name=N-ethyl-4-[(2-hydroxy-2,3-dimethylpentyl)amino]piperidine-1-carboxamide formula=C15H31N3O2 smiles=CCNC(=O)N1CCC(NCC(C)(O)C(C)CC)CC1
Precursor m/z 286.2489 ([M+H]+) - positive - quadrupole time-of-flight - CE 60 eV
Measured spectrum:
M/Z, Relative intensity
67.0427, 0.09
67.0554, 0.10
70.0663, 0.16
80.0501, 0.10
82.0657, 0.48
84.0459, 0.03
84.0817, 1.00
96.0808, 0.09
98.0964, 0.03
110.0975, 0.04
111.0926, 0.03
127.0863, 0.03
Collision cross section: 170.5
